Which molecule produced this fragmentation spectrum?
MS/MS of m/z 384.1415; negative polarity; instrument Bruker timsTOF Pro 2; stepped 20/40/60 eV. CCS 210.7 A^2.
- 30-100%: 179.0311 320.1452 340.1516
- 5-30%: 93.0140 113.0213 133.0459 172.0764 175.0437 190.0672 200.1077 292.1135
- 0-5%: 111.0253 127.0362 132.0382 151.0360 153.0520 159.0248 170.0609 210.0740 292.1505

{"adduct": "[M-H]-", "formula": "C22H21F2NO3", "groups": "carboxylic acid, amide, benzene ring, piperidine, aryl fluoride", "smiles": "O=C(C1CC1c1cc(F)ccc1F)N1CCC(C(=O)O)(c2ccccc2)CC1"}
